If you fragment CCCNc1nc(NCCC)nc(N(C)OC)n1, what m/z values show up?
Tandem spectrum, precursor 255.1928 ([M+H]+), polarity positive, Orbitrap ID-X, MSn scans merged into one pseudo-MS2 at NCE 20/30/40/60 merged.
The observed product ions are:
Strong (over 30%) | 255.193 [C11H23N6O+] 209.151 [C9H17N6+] 182.128 224.175 [C10H20N6+] 140.081 [C4H8N6+]
Medium (5 to 30%) | 111.054 223.167 [C10H19N6+] 82.040 167.104 [C6H11N6+] 196.143 69.032 195.135 [C8H15N6+] 154.096 [C5H10N6+] 153.088 [C5H9N6+] 68.024 181.120 [C7H13N6+] 43.029 57.045 98.059 139.073 [C4H7N6+]
